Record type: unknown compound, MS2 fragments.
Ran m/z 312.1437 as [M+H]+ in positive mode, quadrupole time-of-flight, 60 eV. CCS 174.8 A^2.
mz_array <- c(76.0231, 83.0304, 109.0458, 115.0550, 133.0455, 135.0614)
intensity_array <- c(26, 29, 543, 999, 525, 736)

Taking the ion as [M+H]+, the neutral mass is 312.1437 - 1.0073 = 311.1364 Da.
Mass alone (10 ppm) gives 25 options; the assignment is C16H22FNO2S, error +2.9 ppm, RDBE 6.
Fragment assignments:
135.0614 C9H8F+, loss of C7H15NO2S
133.0455 C9H6F+, loss of C7H17NO2S
109.0458 C7H6F+, loss of C9H17NO2S; fluorobenzyl
Answer: C16H22FNO2S, CC(C)(C)S(=O)CCNC(=O)C1(c2ccc(F)cc2)CC1
